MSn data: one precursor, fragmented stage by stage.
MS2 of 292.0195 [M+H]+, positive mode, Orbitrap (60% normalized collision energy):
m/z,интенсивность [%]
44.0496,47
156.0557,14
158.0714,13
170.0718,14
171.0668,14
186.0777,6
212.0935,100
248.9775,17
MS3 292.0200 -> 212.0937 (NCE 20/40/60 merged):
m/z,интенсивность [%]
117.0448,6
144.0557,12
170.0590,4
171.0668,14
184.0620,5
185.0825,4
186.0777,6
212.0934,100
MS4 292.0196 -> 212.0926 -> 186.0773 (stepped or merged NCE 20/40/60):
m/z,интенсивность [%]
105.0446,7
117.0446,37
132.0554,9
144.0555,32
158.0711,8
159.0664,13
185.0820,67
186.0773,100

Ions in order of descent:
C11H11BrN5+ -(BrH)-> C11H10N5+ -(C2H2)-> C9H8N5+
Q: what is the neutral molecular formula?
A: C11H10BrN5
Q: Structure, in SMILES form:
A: Brc1c(NC2=NCCN2)ccc2nccnc12
Q: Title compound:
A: brimonidine
